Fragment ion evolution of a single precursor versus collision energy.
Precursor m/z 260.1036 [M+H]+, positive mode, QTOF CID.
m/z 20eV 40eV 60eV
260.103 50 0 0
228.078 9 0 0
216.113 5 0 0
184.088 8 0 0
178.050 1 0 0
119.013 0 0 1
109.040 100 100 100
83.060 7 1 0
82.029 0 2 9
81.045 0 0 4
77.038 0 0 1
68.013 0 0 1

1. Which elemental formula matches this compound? C13H13N3O3
2. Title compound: methyl 4-(1-methyl-1H-pyrazole-4-amido)benzoate
3. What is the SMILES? COC(=O)c1ccc(NC(=O)c2cnn(C)c2)cc1
